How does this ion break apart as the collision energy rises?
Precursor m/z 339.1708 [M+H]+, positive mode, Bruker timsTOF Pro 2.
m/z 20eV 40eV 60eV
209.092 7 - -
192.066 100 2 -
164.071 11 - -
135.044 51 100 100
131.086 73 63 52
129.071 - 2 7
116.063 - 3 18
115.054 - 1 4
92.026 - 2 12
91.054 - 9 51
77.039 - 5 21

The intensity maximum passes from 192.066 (C10H10NO3+) at low energy to 135.044 (C8H7O2+) at high energy.
Q: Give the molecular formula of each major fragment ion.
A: 192.066 C10H10NO3+; 164.071 C9H10NO2+; 135.044 C8H7O2+; 131.086 C10H11+; 116.063 C9H8+; 92.026 C6H4O+; 91.054 C7H7+; 77.039 C6H5+
Q: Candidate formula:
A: C20H22N2O3
Q: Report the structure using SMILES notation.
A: COc1ccccc1C(=O)NCC(=O)NC1c2ccccc2CC1C
